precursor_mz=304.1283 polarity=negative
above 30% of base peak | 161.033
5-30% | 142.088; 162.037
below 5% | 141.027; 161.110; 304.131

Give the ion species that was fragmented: [M-H]-
Which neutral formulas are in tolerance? C13H18F3N3O2 (+1.5 ppm), C11H23N5OS2 (+3.8 ppm), C16H17F2N3O (+5.3 ppm), C10H19N5O6 (+6.7 ppm); 25 CHNOPSFCl formulas within 10 ppm
What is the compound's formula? C13H18F3N3O2
Tentative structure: CC(C)(C)C(CO)NC(=O)Nc1ccc(C(F)(F)F)nc1
Common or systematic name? 3-[(2S)-1-hydroxy-3,3-dimethylbutan-2-yl]-1-[6-(trifluoromethyl)pyridin-3-yl]urea
Which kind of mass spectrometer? Bruker timsTOF Pro 2
Which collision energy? 20 eV
CCS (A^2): 170.7
